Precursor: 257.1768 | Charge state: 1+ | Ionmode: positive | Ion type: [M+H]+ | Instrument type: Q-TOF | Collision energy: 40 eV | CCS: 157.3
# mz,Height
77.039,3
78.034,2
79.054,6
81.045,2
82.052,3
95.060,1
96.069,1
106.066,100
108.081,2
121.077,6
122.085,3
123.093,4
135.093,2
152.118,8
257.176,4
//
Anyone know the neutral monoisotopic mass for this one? 256.1688
Formula, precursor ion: C15H21N4+
Major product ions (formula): 152.118 C8H14N3+; 123.093 C7H11N2+; 121.077 C7H9N2+; 106.066 C7H8N+; 79.054 C6H7+
What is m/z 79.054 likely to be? C6H7+
Seeing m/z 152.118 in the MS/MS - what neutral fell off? C7H7N
What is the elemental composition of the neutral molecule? C15H20N4
How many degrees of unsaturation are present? 8
Which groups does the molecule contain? secondary amine; pyridine; imidazole
Write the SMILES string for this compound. Cc1ncccc1CNCC1CCc2nccn2C1
Name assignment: ({5H,6H,7H,8H-imidazo[1,2-a]pyridin-6-yl}methyl)[(2-methylpyridin-3-yl)methyl]amine
